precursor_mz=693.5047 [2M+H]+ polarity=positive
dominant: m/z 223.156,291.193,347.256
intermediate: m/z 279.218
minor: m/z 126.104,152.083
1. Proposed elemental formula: C18H30N6O
2. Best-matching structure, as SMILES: CC(C)(C)c1cc(NC(=O)NCCCn2ccnc2)n(C(C)(C)C)n1
3. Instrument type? Bruker timsTOF Pro 2
4. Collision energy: stepped 20/40/60 eV
5. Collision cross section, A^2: 272.5
